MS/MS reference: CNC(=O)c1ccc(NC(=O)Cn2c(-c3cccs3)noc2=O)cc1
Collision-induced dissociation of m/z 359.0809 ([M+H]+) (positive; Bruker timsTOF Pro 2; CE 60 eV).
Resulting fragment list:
106.0653:31[C7H8N+] 108.9982:41 110.0061:89 119.0365:27 132.0450:21[C8H6NO+] 134.0606:24[C8H8NO+] 137.0171:100[C6H5N2S+] 160.0399:64[C9H6NO2+]
